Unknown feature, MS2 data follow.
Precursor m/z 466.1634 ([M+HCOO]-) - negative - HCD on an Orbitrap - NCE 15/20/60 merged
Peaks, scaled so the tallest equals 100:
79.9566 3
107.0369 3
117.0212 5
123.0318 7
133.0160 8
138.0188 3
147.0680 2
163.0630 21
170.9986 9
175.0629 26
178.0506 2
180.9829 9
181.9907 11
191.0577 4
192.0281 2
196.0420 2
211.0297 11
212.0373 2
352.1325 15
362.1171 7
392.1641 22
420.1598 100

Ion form [M+HCOO]-; neutral M computed as 466.1634 - 44.9982 = 421.1652.
Got 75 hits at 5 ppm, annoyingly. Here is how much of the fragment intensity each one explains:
C19H30F2NO3PS 0.0 ppm, 64%
C18H26F3N3O3S +1.2 ppm, 59%
C14H28N7O4PS -2.2 ppm, 64%
C15H28ClN7O3S -2.6 ppm, 64%
C20H27N3O5S -4.6 ppm, 63%
Equal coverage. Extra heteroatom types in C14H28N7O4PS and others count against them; C20H27N3O5S stands (-4.6 ppm, RDBE 9).
Explained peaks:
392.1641 C19H26N3O4S-, loss of C2H2O3
362.1171 C17H20N3O4S-, loss of C4H8O3
352.1325 C16H22N3O4S-, loss of C5H6O3
181.9907 C7H4NO3S-, loss of C14H24N2O4
170.9986 C6H5NO3S-, loss of C15H23N2O4
163.0630 C9H9NO2-, loss of C12H19N2O5S
133.0160 C7H3NO2-, loss of C14H25N2O5S
117.0212 C7H3NO-, loss of C14H25N2O6S
79.9566 O3S-, loss of C21H28N3O4
Fragment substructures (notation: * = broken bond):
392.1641 *Nc1cc(S(=O)(=O)N2CCC(C(=O)N3CCCC3)CC2)ccc1OC(*)CC
362.1171 *C(=O)Nc1cc(S(=O)(=O)N2CCC(C(=O)N3CCCC3)CC2)ccc1*
352.1325 *Nc1cc(S(=O)(=O)N2CCC(C(=O)N3CCCC3)CC2)ccc1O*
163.0630 *CC1Oc2ccc(*)cc2NC1=O
The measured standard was 2-ETHYL-6-{[4-(PYRROLIDINE-1-CARBONYL)PIPERIDIN-1-YL]SULFONYL}-3,4-DIHYDRO-2H-1,4-BENZOXAZIN-3-ONE (C20H27N3O5S), SMILES CCC1Oc2ccc(S(=O)(=O)N3CCC(C(=O)N4CCCC4)CC3)cc2NC1=O.
